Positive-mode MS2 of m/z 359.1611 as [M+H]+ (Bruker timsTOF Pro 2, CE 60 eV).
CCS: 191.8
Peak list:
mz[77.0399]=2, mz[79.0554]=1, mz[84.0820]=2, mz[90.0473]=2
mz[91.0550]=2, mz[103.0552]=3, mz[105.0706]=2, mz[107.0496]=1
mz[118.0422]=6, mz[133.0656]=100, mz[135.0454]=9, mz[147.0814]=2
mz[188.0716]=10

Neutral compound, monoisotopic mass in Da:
358.1529
PRECURSOR_FORMULA:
C19H23N2O5+
Main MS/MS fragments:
188.0716 C11H10NO2+, 135.0454 C8H7O2+
Deduce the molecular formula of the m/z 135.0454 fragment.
C8H7O2+
To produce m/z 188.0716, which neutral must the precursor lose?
C8H13NO3
What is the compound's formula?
C19H22N2O5
rdbe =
10
Substructures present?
carboxylic acid; amide; methoxy; benzene ring; pyrrolidine
Any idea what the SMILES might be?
COc1ccc(-c2cnc(CCC(=O)N3CCC(C)(C(=O)O)C3)o2)cc1
